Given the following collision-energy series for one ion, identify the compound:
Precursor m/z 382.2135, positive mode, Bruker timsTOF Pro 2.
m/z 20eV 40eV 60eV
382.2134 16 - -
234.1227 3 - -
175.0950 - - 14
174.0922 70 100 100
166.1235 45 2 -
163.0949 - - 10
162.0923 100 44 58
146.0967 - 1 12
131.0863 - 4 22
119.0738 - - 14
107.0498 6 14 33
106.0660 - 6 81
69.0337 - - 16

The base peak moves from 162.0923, C10H12NO+, at the lowest energy to 174.0922, C11H12NO+, at the highest.
1. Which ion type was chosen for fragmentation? [M+H]+
2. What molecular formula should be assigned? C22H27N3O3
3. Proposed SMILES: CC(CCc1ccc(O)cc1)NC(=O)NCc1ccc(N2CCCC2=O)cc1
